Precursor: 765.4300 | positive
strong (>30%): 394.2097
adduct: [2M+Na]+
formula: C21H29N3O3
precursor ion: C42H58N6NaO6+
fragments: 394.2097 C21H29N3NaO3+
rdbe: 9
instrument: Bruker timsTOF Pro 2
collision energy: 20/40/60 eV combined
ccs: 281.5
